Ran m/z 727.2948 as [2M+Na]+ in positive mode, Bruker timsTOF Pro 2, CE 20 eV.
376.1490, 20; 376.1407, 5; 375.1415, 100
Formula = C19H20N4O3
